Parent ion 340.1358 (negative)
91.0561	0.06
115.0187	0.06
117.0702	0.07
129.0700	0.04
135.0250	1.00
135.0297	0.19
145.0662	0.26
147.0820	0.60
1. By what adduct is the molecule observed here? [M-H]-
2. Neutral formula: C20H20FNO3
3. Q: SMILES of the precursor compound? Cc1ccc(CC(CO)CNC(=O)c2cc3cc(F)ccc3o2)cc1
4. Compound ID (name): 5-fluoro-N-{3-hydroxy-2-[(4-methylphenyl)methyl]propyl}-1-benzofuran-2-carboxamide
5. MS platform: Bruker timsTOF Pro 2
6. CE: 40 eV
7. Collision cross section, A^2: 190.2
